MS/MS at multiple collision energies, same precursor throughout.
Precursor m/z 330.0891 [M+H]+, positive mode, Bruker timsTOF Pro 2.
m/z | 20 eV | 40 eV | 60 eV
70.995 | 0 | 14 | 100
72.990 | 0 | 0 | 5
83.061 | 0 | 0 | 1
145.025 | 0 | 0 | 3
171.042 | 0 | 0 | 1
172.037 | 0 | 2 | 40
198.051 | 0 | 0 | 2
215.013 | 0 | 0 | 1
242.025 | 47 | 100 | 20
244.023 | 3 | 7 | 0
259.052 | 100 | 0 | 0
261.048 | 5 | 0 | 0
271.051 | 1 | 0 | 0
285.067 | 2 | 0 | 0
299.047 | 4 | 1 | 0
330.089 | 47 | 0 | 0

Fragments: 259.052 C11H10F3N2S+, 242.025 C11H7F3NS+
Formula: C14H14F3N3OS
Smiles: CNCC(=O)NCc1csc(-c2ccc(C(F)(F)F)cc2)n1
